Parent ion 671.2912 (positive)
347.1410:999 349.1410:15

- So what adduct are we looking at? [2M+Na]+
- Composition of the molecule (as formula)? C16H24N2O3S
- MS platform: Bruker timsTOF Pro 2
- Which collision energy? 20 eV
- Collision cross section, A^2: 258.0
